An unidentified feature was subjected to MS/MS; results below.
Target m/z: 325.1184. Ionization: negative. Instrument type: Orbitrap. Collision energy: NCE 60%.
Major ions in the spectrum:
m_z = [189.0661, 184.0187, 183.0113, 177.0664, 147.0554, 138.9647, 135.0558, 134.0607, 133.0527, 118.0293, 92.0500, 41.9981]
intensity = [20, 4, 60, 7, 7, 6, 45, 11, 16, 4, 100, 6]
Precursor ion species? [M-H]-. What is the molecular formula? C18H18N2O4. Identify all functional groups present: carboxylic acid, amide, benzene ring. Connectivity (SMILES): C(CNC(=O)c1ccc(NC(C)=O)cc1)c1ccc(C(=O)O)cc1.
